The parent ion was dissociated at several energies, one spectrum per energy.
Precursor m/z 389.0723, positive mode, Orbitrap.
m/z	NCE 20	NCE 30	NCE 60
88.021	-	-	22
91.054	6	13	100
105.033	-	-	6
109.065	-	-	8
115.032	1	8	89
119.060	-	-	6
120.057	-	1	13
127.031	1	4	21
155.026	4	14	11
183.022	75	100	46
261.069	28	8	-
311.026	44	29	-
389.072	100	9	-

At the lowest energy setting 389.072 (C19H18ClN2O3S+) is the base peak; at the highest, 91.054 (C7H7+) is.
1. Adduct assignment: [M+H]+
2. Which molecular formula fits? C19H17ClN2O3S
3. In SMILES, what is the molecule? O=c1[nH]c(SCCOc2ccc(Cl)cc2)nc(O)c1Cc1ccccc1
